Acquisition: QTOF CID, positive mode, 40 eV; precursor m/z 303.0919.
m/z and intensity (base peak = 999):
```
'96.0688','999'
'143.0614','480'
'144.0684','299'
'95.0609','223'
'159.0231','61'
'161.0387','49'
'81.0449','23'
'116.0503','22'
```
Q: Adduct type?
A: [M+H]+
Q: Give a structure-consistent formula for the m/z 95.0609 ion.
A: C5H7N2+
Q: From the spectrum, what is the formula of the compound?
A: C14H14N4O2S
Q: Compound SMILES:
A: Cc1n[nH]c(C)c1S(=O)(=O)N1CCc2ccc(C#N)cc21
